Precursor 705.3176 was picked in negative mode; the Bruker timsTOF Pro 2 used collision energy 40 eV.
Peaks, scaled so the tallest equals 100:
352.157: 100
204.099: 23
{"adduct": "[2M-H]-", "formula": "C21H23NO4", "fragments": "352.157 C21H22NO4-", "rdbe": "11"}
